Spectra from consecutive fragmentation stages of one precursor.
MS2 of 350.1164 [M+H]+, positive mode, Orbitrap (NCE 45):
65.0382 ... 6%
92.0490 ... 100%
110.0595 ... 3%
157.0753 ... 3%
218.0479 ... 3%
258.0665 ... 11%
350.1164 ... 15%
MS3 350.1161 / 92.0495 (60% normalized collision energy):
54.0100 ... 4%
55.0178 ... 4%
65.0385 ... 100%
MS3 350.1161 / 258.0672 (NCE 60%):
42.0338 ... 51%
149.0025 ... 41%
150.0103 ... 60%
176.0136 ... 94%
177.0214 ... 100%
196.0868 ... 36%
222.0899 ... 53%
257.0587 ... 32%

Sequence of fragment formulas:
C19H17ClN5+, minus C13H11ClN4 gives C6H6N+
C19H17ClN5+, minus C6H6N gives C13H11ClN4+
Formula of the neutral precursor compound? C19H16ClN5
SMILES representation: Cc1cc(NCc2cccnc2)n2ncc(-c3ccc(Cl)cc3)c2n1
